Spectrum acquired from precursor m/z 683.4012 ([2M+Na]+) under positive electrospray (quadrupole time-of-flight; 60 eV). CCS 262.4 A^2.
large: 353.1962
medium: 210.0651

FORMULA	C18H26N4O2
FRAGMENTS	210.0651 C12H8N3O+
SMILES	Cc1ccn2cc(CNC(=O)N3CC(C)(C)OC(C)(C)C3)nc2c1
